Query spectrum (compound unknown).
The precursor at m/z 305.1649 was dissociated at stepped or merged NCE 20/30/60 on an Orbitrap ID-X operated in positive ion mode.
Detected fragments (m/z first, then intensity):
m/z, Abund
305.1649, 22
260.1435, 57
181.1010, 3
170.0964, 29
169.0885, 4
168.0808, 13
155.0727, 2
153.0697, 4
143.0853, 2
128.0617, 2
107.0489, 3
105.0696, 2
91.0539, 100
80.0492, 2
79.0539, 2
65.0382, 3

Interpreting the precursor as [M+H]+ gives M = 305.1649 - 1.0073, i.e. 304.1576 Da.
Accurate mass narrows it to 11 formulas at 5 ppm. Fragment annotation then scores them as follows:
C20H20N2O +0.2 ppm, 100%
C10H18F2N8O +1.5 ppm, 100%
C17H21FN2O2 -3.6 ppm, 75%
Fragment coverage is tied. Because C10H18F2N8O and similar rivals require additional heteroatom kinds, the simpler C20H20N2O is chosen (+0.2 ppm; RDBE 12).
Candidate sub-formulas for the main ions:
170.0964 C12H12N+, loss of C8H9NO
169.0885 C12H11N+, loss of C8H10NO
168.0808 C12H10N+, loss of C8H11NO
153.0697 C12H9+, loss of C8H12N2O
91.0539 C7H7+, loss of C13H14N2O; benzyl/tropylium
Substructures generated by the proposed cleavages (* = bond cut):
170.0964 *C(Cc1ccccc1)n1cccc1
169.0885 *C(Cc1ccccc1)n1cccc1
168.0808 *C(Cc1ccccc1)n1cccc1
Spectrum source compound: O=C(NCc1ccccc1)C(Cc1ccccc1)n1cccc1, C20H20N2O.
